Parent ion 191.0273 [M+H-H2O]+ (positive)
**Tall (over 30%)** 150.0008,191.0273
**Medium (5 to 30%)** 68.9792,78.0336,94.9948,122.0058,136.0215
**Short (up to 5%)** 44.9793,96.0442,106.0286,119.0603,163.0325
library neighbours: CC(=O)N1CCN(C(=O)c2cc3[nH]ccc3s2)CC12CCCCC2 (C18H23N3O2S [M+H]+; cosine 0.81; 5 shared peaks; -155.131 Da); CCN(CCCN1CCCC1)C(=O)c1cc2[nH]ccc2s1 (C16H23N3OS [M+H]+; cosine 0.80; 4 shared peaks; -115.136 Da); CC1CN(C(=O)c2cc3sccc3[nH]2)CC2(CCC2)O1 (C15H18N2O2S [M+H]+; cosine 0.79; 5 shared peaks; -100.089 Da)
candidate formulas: C9H8N2O2S (-0.3 ppm), C7H2F2N6 (-1.5 ppm), C8H10ClFO3 (+1.6 ppm), C7H10FO4P (+2.5 ppm), C9H5F5 (-2.7 ppm); 6 CHNOPSFCl formulas within 5 ppm
formula: C9H8N2O2S
precursor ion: C9H7N2OS+
fragments: 163.0325 C8H7N2S+; 78.0336 C5H4N+; 68.9792 C3HS+
neutral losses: CO (carbon monoxide) to 163.0325
groups: carboxylic acid, thiazole
name: 4-(2-methyl-1,3-thiazol-4-yl)-1H-pyrrole-3-carboxylic acid
smiles: Cc1nc(-c2c[nH]cc2C(=O)O)cs1
instrument: Orbitrap ID-X, MSn scans merged into one pseudo-MS2
collision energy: merged NCE 20/40/45/60
